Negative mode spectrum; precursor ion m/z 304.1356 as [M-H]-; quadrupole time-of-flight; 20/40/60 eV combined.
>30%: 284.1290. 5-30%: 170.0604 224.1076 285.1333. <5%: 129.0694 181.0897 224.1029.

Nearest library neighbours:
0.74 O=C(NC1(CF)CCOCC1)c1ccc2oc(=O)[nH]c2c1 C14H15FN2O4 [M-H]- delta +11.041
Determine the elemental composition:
C17H20FNO3
Annotate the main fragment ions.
284.1290 C17H18NO3-, 224.1076 C15H14NO-, 170.0604 C11H8NO-
Candidate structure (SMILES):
CCc1ccc2occ(C(=O)NC3(CF)CCOCC3)c2c1
